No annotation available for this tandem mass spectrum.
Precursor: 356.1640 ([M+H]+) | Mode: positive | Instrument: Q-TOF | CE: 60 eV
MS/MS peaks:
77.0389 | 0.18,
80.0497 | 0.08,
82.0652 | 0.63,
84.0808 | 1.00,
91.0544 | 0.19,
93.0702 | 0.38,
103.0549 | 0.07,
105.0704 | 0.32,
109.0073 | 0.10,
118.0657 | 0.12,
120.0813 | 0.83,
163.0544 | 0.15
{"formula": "C16H25N3O4S", "rdbe": "6", "smiles": "CCOCc1ccccc1CNC(=O)C1CCN(S(N)(=O)=O)CC1"}
